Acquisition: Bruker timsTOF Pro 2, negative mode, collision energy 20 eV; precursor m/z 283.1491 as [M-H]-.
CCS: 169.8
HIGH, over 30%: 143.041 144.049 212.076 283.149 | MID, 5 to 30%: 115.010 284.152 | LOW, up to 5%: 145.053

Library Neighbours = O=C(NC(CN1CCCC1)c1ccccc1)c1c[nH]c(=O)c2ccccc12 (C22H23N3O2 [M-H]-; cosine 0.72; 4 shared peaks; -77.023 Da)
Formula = C14H24N2O2S
Precursor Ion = C14H23N2O2S-
Name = N-cyclobutyl-2-{[(cyclobutylcarbamoyl)methyl]sulfanyl}-2-methylpropanamide
Smiles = CC(C)(SCC(=O)NC1CCC1)C(=O)NC1CCC1
